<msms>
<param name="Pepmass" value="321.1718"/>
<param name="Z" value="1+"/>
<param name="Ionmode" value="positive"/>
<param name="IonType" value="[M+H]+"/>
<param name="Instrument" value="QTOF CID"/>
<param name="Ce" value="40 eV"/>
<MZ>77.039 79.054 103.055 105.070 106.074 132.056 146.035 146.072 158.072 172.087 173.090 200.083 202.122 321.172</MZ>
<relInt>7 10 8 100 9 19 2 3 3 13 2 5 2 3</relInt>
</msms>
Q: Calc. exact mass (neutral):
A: 320.1637
Q: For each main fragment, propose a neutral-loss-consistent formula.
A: 200.083 C11H10N3O+, 172.087 C10H10N3+, 158.072 C9H8N3+, 132.056 C7H6N3+, 105.070 C8H9+, 103.055 C8H7+, 79.054 C6H7+, 77.039 C6H5+
Q: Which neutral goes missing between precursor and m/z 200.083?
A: C8H11N
Q: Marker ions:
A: 77.039 = phenyl
Q: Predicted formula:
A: C19H20N4O
Q: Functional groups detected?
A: lactam; nitrile; benzene ring; pyridine
Q: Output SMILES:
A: N#Cc1cccnc1NCC1CC(=O)N(CCc2ccccc2)C1
Q: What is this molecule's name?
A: 2-({[5-oxo-1-(2-phenylethyl)pyrrolidin-3-yl]methyl}amino)pyridine-3-carbonitrile
